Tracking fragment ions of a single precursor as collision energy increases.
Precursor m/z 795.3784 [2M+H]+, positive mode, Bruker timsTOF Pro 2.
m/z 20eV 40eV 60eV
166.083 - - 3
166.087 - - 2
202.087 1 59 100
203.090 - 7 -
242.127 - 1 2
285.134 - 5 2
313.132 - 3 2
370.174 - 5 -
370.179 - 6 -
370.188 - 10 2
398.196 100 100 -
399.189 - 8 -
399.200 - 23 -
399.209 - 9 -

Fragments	202.087 C12H12NO2+
Formula	C19H23N7O3
Smiles	N1(Cc2ccc(C(=O)N3CCN(C(=O)Cn4cnnn4)CC3)cc2)CCCC1=O
